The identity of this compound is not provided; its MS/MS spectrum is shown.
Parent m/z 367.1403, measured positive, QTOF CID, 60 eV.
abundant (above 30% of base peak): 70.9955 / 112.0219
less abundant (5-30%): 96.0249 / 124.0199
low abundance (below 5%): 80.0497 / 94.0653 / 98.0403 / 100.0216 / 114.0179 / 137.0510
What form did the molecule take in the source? [M+H]+. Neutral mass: 366.1326. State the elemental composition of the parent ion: C17H21F2N4OS+. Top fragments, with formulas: 124.0199 C6H3FNO+, 112.0219 C5H6NS+, 96.0249 C5H3FN+. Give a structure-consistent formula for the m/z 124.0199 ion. C6H3FNO+. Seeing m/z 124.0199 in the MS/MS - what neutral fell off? C11H18FN3S. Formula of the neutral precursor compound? C17H20F2N4OS. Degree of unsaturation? 9. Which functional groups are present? amide, tertiary amine, pyridine, pyrrolidine, thiazole, aryl fluoride. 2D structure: n1ccc(C(=O)N(C)CC2CC(F)CN2Cc2csc(C)n2)c(F)c1.
